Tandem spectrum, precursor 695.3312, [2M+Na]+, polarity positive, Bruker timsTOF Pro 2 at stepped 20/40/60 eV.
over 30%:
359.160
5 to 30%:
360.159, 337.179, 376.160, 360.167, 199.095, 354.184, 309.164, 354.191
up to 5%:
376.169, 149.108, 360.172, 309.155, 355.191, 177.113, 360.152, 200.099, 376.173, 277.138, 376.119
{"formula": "C18H20N6O", "groups": "tertiary amine, benzene ring", "smiles": "c1cc(-c2noc(CN3CCn4c(nnc4C4CC4)C3)n2)ccc1C"}
